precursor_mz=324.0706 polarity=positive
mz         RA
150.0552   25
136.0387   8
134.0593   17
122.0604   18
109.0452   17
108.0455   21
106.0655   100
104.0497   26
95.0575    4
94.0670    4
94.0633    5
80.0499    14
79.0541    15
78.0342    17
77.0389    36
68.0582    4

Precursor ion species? [M+H]+. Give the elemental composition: C15H14FNO4S. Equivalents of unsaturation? 9. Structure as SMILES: Cc1cc(C(=O)O)ccc1NS(=O)(=O)c1cc(F)ccc1C. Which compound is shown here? 4-(5-fluoro-2-methylbenzenesulfonamido)-3-methylbenzoic acid. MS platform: Bruker timsTOF Pro 2. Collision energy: 60 eV. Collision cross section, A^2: 176.9.
